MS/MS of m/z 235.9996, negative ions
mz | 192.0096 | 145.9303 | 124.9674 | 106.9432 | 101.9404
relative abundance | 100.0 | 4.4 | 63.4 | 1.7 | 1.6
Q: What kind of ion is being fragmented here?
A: [M-H]-
Q: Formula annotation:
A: C8H6F3NO2S
Q: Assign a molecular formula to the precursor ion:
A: C8H5F3NO2S-
Q: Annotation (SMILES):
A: n1c(C2CC2)sc(C(=O)O)c1C(F)(F)F
Q: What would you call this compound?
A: 2-cyclopropyl-4-(trifluoromethyl)-1,3-thiazole-5-carboxylic acid
Q: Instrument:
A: Orbitrap ID-X
Q: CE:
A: NCE 20%
